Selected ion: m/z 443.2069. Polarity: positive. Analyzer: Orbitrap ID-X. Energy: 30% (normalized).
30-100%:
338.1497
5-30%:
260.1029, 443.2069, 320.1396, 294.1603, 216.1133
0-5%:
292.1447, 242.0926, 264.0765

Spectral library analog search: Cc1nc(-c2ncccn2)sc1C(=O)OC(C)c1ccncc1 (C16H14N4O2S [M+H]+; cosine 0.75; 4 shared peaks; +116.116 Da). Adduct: [M+H]+. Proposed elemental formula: C26H26N4O3. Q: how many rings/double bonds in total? 16. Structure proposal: COc1cccc(NC(=O)c2cnn3c2NC2=C(C(=O)CC(C)(C)C2)C3c2ccccc2)c1.
